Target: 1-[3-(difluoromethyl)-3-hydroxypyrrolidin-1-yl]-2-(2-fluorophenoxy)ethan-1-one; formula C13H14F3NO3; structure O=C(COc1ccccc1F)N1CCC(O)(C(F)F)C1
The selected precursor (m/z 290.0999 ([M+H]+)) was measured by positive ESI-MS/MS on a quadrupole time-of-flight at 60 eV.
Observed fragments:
High	86.0598 [C4H8NO+] 95.0292 [C6H4F+]
Mid	77.0383 [C6H5+] 100.0562 [C5H7FN+] 120.0620 [C5H8F2N+] 128.0707 [C6H10NO2+] 150.0728 [C6H10F2NO+] 162.0729 [C7H10F2NO+]
Collision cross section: 160.5
